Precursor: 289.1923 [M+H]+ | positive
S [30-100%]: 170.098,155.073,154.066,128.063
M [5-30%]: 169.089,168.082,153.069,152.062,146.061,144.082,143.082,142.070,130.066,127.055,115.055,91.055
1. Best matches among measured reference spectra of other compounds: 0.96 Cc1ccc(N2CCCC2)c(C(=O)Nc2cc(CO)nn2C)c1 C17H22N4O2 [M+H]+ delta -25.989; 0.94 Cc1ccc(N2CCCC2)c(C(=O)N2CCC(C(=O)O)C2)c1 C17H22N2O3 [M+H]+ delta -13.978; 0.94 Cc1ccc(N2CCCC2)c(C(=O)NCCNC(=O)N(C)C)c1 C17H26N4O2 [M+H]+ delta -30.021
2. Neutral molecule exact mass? 288.1838
3. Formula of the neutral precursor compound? C17H24N2O2
4. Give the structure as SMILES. COCC1CCN1C(=O)c1cc(C)ccc1N1CCCC1
5. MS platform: Bruker timsTOF Pro 2
6. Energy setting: 60 eV
